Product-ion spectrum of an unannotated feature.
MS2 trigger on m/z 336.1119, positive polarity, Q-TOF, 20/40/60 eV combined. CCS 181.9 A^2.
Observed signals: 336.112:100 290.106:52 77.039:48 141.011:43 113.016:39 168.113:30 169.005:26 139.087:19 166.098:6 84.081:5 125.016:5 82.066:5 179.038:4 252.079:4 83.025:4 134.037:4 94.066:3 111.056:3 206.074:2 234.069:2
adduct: [M+H]+
neutral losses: CH2O2 (formic acid (or H2O + CO)) to 290.106
formula: C16H18ClN3O3
smiles: Cc1noc(C2CCCN(C(C(=O)O)c3cccc(Cl)c3)C2)n1
